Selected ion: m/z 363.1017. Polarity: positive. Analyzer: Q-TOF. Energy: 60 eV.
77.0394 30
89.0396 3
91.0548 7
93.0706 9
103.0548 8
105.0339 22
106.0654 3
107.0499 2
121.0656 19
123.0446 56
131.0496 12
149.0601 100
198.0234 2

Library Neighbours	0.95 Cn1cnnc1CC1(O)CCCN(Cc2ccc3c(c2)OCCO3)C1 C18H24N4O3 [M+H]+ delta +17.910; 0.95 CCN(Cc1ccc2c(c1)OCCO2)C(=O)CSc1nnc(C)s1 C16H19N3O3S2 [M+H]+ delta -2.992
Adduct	[M+H]+
Neutral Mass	362.0936
Formula	C17H18N2O5S
Fragments	149.0601 C9H9O2+, 123.0446 C7H7O2+, 121.0656 C8H9O+, 105.0339 C7H5O+, 77.0394 C6H5+
Groups	amide, sulfonamide, benzene ring
Smiles	Cc1ccc(S(N)(=O)=O)cc1C(=O)NCc1ccc2c(c1)OCCO2
